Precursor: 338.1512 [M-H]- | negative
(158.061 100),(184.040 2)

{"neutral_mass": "339.1583", "candidate_formulas": "C19H21N3O3 (+0.5 ppm), C9H19F2N9O3 (+1.7 ppm), C14H22ClN7O (+3.1 ppm), C9H19F6N7 (-6.3 ppm); 45 CHNOPSFCl formulas within 10 ppm", "formula": "C19H21N3O3", "precursor_ion": "C19H20N3O3-", "smiles": "O=C1CC2(NC(=O)Cc3cc4ccccc4c(=O)[nH]3)CCCCC2N1", "instrument": "Bruker timsTOF Pro 2", "collision_energy": "40 eV", "ccs": "191.7"}
